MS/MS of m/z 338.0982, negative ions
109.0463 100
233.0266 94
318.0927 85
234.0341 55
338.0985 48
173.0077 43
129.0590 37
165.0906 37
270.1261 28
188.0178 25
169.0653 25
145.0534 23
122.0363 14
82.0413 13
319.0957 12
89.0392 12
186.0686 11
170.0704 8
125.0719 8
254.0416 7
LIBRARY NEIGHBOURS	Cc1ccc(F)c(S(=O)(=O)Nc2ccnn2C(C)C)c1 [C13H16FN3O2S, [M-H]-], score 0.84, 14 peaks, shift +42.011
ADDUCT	[M-H]-
NEUTRAL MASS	339.1053
FORMULA	C15H18FN3O3S
FRAGMENTS	318.0927 C15H16N3O3S-; 234.0341 C10H8N3O2S-; 173.0077 C7H6FO2S-; 122.0363 C5H4N3O-; 109.0463 C7H6F-
SMILES	Cc1ccc(S(=O)(=O)Nc2ccnn2C2CCCOC2)c(F)c1
INSTRUMENT	Bruker timsTOF Pro 2
COLLISION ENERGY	40 eV
CCS	176.8
